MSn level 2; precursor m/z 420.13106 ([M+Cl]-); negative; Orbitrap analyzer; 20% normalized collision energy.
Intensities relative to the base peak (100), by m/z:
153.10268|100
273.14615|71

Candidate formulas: C18H22F3N3O3 (+0.9 ppm), C16H19N9O3 (+1.5 ppm), C12H24FN5O8 (+2.0 ppm), C15H32ClN3O2S2 (-2.0 ppm); 45 CHNOPSFCl formulas within 5 ppm
Formula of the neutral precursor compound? C18H22F3N3O3
Canonical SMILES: O=C(NC1CC1)C1CCCN1C(=O)NCCc1ccc(OC(F)(F)F)cc1
